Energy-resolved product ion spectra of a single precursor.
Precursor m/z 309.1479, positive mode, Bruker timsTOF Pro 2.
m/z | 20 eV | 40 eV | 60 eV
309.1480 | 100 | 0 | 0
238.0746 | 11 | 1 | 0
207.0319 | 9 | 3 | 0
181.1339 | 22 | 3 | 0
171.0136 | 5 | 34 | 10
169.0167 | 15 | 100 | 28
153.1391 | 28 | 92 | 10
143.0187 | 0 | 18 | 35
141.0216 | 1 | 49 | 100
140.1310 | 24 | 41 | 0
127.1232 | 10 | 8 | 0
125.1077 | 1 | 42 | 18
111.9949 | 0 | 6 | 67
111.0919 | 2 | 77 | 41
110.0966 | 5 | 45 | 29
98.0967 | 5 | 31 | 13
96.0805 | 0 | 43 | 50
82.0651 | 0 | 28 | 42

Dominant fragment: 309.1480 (C15H22ClN4O+) at low energy, 141.0216 (C6H6ClN2+) at high energy.
How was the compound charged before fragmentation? [M+H]+. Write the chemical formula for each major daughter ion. 238.0746 C11H13ClN3O+, 181.1339 C10H17N2O+, 169.0167 C7H6ClN2O+, 153.1391 C9H17N2+, 141.0216 C6H6ClN2+, 140.1310 C8H16N2+, 125.1077 C7H13N2+, 111.9949 C5H3ClN+. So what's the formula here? C15H21ClN4O. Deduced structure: C1CN(C2CC2)CCCN1CC(=O)Nc1ccc(Cl)cn1.
